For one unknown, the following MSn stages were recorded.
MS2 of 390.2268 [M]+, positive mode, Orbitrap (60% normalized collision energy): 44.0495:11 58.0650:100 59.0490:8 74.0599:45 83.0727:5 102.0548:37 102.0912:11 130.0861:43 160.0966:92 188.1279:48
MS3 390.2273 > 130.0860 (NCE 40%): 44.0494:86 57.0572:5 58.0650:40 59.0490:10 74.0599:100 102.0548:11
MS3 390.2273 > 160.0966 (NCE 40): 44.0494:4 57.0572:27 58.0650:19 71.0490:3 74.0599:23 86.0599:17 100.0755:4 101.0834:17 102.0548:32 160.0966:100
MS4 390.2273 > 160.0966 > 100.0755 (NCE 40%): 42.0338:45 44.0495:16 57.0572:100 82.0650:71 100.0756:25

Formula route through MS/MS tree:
C22H32NO5+ -(C16H20O3)-> C6H12NO2+
C22H32NO5+ -(C15H18O2)-> C7H14NO3+ -(C2H4O2)-> C5H10NO+
FORMULA	C22H32NO5+
SMILES	CCOC(=O)C[N+]1(C)CCC(OC(=O)C(O)(c2ccccc2)C2CCCC2)C1
NAME	Sofpironium
